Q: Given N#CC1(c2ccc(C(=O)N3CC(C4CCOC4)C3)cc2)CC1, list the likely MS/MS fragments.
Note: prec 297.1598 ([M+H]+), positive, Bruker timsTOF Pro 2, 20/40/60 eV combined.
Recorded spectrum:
# Mass	I(rel) (%)	annotation
89.039	3	C7H5+
115.055	48	C9H7+
116.052	12
140.050	6	C10H6N+
141.058	12	C10H7N+
142.066	15	C10H8N+
170.061	100	C11H8NO+
297.161	64	C18H21N2O2+
